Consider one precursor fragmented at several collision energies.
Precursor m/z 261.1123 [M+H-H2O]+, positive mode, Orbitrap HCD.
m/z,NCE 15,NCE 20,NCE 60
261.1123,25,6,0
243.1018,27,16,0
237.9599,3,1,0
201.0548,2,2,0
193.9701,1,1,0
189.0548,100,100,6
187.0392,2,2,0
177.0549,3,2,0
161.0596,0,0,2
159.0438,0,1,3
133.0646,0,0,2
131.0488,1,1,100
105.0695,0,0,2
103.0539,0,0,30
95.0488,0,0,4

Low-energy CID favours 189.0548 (C11H9O3+), whereas high-energy CID favours 131.0488 (C9H7O+).
Formula	C15H18O5
Class	Phenylpropanoids and polyketides / Coumarins and derivatives
Smiles	COc1ccc2ccc(=O)oc2c1CC(O)C(C)(C)O
Name	Meranzin
